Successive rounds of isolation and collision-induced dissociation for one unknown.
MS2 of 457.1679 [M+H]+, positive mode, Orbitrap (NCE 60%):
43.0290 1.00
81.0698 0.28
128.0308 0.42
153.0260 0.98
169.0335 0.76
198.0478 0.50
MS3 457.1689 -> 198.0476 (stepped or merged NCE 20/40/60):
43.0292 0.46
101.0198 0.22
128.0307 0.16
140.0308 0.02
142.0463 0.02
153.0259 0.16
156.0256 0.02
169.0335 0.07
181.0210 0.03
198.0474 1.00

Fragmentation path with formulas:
C23H23F2N4O4+ -(C15H17NO3)-> C8H6F2N3O+
Based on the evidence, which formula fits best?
C23H22F2N4O4
Tentative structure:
O=C(O)CC1CCC(c2ccc(NC(=O)c3nnc(Nc4ccc(F)c(F)c4)o3)cc2)CC1
